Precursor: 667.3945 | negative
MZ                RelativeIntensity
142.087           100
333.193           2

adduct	[2M-H]-
formula	C17H26N4O3
groups	carboxylic acid, urea, piperidine, pyrazole
smiles	CC1CC(C(=O)O)CN(C(=O)NCc2c(C3CCC3)cnn2C)C1
instrument	Bruker timsTOF Pro 2
collision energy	60 eV
ccs	255.4
